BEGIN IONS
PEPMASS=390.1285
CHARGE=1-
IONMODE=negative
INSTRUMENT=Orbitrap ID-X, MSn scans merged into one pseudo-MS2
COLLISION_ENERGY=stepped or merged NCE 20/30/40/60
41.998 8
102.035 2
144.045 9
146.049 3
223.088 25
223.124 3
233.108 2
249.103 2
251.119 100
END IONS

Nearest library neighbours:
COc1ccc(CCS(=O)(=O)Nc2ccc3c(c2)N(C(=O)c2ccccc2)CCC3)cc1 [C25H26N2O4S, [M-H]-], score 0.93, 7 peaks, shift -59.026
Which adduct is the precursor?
[M-H]-
Formula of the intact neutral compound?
C22H21N3O2S
Structure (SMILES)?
O=C(NCc1cccs1)Nc1ccc2c(c1)N(C(=O)c1ccccc1)CCC2
